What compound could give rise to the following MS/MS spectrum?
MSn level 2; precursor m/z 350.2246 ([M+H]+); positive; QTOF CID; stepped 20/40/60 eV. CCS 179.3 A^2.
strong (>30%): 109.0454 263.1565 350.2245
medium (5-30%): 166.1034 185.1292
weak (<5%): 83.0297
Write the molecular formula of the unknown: C19H28FN3O2. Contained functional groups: tertiary amine; urea; benzene ring; morpholine; aryl fluoride. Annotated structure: CC(C)(CNC(=O)N(Cc1ccccc1F)C1CC1)N1CCOCC1.
